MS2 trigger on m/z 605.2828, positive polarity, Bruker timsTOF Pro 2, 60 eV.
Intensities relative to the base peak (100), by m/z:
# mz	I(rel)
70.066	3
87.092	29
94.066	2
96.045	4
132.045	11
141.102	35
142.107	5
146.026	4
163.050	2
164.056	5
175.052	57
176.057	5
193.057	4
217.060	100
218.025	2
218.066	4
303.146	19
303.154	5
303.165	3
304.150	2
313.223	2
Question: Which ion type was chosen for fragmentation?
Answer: [2M+H]+
Question: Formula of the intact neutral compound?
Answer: C15H18N4O3
Question: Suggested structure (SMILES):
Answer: NC1CCN(C(=O)CCn2c(=O)[nH]c(=O)c3ccccc32)C1
